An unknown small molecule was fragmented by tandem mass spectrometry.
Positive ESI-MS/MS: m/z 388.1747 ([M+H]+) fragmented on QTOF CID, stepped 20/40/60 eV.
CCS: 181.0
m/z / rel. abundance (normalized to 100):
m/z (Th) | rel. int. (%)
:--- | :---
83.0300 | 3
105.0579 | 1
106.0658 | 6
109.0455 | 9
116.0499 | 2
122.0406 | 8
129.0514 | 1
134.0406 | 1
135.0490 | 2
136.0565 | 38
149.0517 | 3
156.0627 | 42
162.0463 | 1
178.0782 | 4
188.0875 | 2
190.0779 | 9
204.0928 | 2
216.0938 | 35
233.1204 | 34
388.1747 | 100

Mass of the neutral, [M+H]+ basis: 388.1747 - 1.0073 = 387.1674 Da
Filtering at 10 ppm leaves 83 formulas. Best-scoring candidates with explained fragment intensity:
C20H20F3N5 +0.9 ppm, 100%
C22H26FNO2S +1.5 ppm, 99%
C17H21F4N5O -2.1 ppm, 100%
C14H25N7O4S -3.7 ppm, 91%
Parsimony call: C20H20F3N5 (+0.9 ppm, RDBE 12) beats C17H21F4N5O, which covers the fragments equally but needs more heteroatom kinds.
Reading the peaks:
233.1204 C12H14FN4+, loss of C8H7F2N
216.0938 C12H11FN3+, loss of C8H10F2N2
156.0627 C8H8F2N+, loss of C12H13FN4
136.0565 C8H7FN+, loss of C12H14F2N4
109.0455 C7H6F+, loss of C13H15F2N5; fluorobenzyl
Our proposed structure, CC(NC1CCc2nnc(-c3ccc(F)cc3)n2C1)c1ccc(C(F)F)nc1, matches the formula C20H20F3N5.
